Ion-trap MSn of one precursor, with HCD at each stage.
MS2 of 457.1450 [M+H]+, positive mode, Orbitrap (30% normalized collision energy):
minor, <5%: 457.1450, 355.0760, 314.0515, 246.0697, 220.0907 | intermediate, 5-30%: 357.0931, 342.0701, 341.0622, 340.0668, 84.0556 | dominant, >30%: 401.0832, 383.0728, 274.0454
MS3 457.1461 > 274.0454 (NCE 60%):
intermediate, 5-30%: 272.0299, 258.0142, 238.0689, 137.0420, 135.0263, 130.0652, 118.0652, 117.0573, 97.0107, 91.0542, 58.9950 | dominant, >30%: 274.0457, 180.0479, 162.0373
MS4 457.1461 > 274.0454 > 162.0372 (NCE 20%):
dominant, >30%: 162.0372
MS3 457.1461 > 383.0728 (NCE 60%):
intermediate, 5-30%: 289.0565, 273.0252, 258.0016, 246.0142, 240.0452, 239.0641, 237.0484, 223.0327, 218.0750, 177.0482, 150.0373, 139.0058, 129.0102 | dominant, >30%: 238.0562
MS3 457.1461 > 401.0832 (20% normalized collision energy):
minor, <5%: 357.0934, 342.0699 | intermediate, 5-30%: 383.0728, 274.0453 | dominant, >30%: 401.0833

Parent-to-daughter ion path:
C23H26ClN4O2S+ -(C8H13N3O2)-> C15H13ClNS+
C23H26ClN4O2S+ -(C4H10O)-> C19H16ClN4OS+
C23H26ClN4O2S+ -(C4H8)-> C19H18ClN4O2S+
- Empirical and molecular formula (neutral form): C23H25ClN4O2S
- What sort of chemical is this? Organoheterocyclic compounds > Thienodiazepines
- Any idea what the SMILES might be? Cc1sc2c(c1C)C(c1ccc(Cl)cc1)=NC(CC(=O)OC(C)(C)C)c1nnc(C)n1-2
- Compound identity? (-)-JQ1
